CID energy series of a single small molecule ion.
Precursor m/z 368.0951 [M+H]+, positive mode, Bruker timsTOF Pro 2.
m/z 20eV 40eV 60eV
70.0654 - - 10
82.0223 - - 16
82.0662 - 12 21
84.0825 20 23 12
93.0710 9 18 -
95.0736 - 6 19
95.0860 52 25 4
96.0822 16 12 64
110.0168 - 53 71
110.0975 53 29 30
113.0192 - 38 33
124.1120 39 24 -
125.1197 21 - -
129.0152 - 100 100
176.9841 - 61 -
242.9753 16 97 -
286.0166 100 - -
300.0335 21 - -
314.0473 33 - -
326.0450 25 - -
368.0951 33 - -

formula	C15H17F4NO3S
smiles	C(C1CC1)(C1CC1)N(C)S(=O)(=O)c1c(F)cccc1OC(F)(F)F
